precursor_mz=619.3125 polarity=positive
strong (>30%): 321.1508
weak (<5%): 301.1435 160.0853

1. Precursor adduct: [2M+Na]+
2. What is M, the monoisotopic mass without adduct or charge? 298.1605
3. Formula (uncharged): C14H20F2N4O
4. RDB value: 6
5. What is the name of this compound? N-[(2,2-difluorocyclopentyl)methyl]-3-(1H-pyrazol-1-yl)pyrrolidine-1-carboxamide
6. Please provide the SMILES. O=C(NCC1CCCC1(F)F)N1CCC(n2cccn2)C1
7. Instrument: Bruker timsTOF Pro 2
8. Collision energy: 20/40/60 eV combined
9. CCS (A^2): 231.7
